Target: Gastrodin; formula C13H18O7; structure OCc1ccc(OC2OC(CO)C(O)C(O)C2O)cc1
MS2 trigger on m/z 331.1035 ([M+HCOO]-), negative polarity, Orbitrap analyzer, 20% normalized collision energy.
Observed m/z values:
ions <- data.frame(Mz = c(44.998, 123.045, 161.045),
  i = c(999, 198, 26),
  ion = c("CHO2-", "C7H7O2-", "C6H9O5-"))
